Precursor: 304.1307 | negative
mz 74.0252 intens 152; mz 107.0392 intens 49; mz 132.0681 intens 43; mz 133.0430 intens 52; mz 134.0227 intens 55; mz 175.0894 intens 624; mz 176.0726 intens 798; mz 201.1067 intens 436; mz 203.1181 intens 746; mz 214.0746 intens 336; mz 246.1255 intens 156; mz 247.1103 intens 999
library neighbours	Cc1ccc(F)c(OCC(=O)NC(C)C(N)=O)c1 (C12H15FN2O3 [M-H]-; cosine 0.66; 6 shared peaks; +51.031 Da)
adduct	[M-H]-
neutral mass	305.1376
formula	C15H19N3O4
precursor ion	C15H18N3O4-
fragments	247.1103 C13H15N2O3-, 246.1255 C13H16N3O2-, 201.1067 C12H13N2O-, 176.0726 C10H10NO2-, 175.0894 C10H11N2O-
groups	amide, lactam, benzene ring
smiles	CC(NC(=O)COc1ccc(N2CCCC2=O)cc1)C(N)=O
instrument	Bruker timsTOF Pro 2
collision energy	40 eV
ccs	182.5
